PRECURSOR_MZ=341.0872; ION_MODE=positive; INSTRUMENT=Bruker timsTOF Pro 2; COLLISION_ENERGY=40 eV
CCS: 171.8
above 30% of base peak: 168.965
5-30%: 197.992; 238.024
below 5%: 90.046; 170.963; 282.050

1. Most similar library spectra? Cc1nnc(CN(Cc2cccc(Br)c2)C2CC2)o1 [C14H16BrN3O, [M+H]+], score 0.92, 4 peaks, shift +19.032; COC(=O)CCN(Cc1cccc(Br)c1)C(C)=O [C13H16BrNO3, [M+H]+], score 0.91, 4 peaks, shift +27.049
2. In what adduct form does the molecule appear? [M+H]+
3. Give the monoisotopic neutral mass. 340.0786
4. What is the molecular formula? C15H21BrN2O2
5. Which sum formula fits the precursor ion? C15H22BrN2O2+
6. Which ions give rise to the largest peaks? 238.024 C11H13BrN+, 197.992 C8H9BrN+, 168.965 C7H6Br+
7. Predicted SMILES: CNC(=O)CN(Cc1cccc(Br)c1)C1CCOCC1
8. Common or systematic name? 2-{[(3-bromophenyl)methyl](oxan-4-yl)amino}-N-methylacetamide
